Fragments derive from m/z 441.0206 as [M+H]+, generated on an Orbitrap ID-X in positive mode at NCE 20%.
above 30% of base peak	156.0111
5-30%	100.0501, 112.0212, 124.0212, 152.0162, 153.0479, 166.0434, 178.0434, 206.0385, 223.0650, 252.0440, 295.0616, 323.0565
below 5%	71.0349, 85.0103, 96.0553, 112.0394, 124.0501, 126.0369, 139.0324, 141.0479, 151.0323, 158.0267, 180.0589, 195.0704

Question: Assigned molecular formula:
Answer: C13H12N8O4S3
Question: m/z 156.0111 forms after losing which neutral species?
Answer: C7H7N7O2S2
Question: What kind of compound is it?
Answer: Beta lactams
Question: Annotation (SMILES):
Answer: O=C(Cn1cnnn1)NC1C(=O)N2C(C(=O)O)=C(CSc3nncs3)CSC12
Question: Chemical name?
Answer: Ceftezole
